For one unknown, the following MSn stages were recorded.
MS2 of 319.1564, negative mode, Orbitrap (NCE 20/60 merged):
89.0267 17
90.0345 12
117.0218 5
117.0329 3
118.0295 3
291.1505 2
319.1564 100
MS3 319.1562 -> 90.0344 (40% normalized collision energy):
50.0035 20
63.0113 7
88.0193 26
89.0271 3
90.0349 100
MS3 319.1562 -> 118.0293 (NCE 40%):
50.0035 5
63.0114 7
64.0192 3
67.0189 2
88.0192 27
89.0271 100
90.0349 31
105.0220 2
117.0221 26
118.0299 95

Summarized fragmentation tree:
C19H19N4O- -(C13H15N3O)-> C6H4N-
{"adduct": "[M-H]-", "formula": "C19H20N4O", "smiles": "Cc1ccccc1C1CCN(C(=O)c2ccc3n[nH]nc3c2)CC1"}
